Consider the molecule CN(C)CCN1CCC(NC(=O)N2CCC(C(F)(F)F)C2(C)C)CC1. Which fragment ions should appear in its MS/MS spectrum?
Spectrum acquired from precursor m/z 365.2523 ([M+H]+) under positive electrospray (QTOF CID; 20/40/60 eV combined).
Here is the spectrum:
153.1029:100[C8H13N2O+] 365.2525:94[C17H32F3N4O+] 72.0809:31[C4H10N+] 320.1939:30[C15H25F3N3O+] 198.1605:29[C10H20N3O+] 152.0688:15[C6H9F3N+] 110.0969:5[C7H12N+] 277.1513:3 84.0809:2[C5H10N+] 132.0624:2[C6H8F2N+]
